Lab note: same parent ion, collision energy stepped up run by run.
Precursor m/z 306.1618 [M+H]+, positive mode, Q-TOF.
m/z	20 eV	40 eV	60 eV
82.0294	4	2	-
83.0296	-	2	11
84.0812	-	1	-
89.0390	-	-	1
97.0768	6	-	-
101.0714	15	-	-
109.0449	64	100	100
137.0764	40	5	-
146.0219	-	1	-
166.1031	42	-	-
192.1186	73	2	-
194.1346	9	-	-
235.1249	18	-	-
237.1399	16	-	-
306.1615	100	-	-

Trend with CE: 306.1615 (C16H21FN3O2+) dominant early, 109.0449 (C7H6F+) dominant late.
Assign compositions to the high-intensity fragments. 192.1186 C12H15FN+, 166.1031 C10H13FN+, 137.0764 C9H10F+, 109.0449 C7H6F+, 101.0714 C4H9N2O+. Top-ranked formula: C16H20FN3O2. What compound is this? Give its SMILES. Cc1noc(COC2CN(C(C)Cc3ccccc3F)C2)n1. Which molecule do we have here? 5-[({1-[1-(2-fluorophenyl)propan-2-yl]azetidin-3-yl}oxy)methyl]-3-methyl-1,2,4-oxadiazole.
